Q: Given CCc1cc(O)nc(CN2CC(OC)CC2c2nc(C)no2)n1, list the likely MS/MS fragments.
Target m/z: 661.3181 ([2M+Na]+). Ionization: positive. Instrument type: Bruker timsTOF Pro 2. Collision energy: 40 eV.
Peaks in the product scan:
[342.1542,100] (C15H21N5NaO3+) / [226.0954,8] (C11H13N3NaO+)
CCS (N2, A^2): 257.3
